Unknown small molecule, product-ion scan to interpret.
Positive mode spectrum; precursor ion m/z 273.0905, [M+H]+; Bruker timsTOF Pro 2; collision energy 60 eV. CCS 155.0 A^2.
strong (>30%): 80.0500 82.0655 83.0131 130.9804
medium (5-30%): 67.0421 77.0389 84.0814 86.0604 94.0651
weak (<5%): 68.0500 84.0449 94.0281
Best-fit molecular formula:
C11H16N2O4S
Enter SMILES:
C1CN(S(=O)(=O)c2ccco2)CCC1C(=O)NC
